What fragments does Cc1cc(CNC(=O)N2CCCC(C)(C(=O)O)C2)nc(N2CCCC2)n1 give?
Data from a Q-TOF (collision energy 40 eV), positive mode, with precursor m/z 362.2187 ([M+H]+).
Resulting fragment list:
98.097,5 142.087,6 176.119,16 219.125,100.
CCS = 188.6
